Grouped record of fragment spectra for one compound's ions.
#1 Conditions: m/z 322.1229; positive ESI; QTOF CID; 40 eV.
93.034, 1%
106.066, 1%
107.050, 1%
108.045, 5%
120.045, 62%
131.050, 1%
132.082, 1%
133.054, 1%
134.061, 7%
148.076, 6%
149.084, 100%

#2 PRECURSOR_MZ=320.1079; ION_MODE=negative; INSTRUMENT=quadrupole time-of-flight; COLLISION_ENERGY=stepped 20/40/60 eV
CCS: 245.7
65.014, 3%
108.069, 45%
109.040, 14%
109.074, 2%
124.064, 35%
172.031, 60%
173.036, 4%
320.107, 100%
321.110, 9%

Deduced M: 321.1156 from 322.1229 as [M+H]+; 321.1152 from 320.1079 as [M-H]-.
Q: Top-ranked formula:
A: C15H19N3O3S
Q: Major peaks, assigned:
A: from the [M-H]- precursor, 172.031 C6H8N2O2S-, 108.069 C6H8N2-, 65.014 C3HN2-
Q: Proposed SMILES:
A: CC1CN(S(=O)(=O)c2c[nH]c(C(C)C)n2)c2ccccc2O1
